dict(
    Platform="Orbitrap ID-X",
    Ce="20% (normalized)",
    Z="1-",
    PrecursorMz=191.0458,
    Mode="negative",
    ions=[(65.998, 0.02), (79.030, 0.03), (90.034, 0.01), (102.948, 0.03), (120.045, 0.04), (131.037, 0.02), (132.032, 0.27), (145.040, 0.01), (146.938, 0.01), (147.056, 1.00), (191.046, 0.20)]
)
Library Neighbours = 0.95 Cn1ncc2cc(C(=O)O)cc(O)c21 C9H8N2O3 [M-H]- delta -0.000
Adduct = [M-H]-
Formula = C9H8N2O3
Fragments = 147.056 C8H7N2O-; 132.032 C7H4N2O-
Smiles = Cn1ncc2c(O)cc(C(=O)O)cc21
Name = 4-hydroxy-1-methyl-1H-indazole-6-carboxylic acid
